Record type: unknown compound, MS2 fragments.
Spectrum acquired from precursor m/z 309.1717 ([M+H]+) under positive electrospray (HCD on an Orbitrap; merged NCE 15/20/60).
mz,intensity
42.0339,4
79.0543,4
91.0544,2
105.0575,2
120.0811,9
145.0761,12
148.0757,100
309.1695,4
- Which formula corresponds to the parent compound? C18H20N4O
- Can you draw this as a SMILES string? c1ccc2c(c1)c(CNC(=O)c1ccc(N(C)C)cc1)nn2C
- Proposed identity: 4-(DIMETHYLAMINO)-N-[(1-METHYL-1H-INDAZOL-3-YL)METHYL]BENZAMIDE
